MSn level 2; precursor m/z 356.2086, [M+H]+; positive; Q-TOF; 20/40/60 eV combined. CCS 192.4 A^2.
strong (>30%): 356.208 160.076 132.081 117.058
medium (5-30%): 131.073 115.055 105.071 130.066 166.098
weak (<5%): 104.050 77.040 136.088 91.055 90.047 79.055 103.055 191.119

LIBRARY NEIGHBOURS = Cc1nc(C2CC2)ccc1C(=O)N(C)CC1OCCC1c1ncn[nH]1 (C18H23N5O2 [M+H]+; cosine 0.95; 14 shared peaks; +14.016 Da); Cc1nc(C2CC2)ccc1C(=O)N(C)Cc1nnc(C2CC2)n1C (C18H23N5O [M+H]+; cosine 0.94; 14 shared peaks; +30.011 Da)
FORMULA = C19H25N5O2
SMILES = [nH]1nc(C)nc1C1CCOC1CN(C)C(=O)c1ccc(C2CC2)nc1C
